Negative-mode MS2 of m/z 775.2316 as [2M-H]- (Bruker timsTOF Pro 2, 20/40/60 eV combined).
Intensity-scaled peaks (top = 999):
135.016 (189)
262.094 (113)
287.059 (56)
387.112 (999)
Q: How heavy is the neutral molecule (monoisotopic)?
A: 388.1190
Q: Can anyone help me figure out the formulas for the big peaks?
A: 387.112 C20H20ClN2O4-; 287.059 C15H12ClN2O2-
Q: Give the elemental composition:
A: C20H21ClN2O4
Q: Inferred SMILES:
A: COC(=O)C1(C)CC(C(=O)Nc2ccc(=O)n(Cc3ccc(Cl)cc3)c2)C1
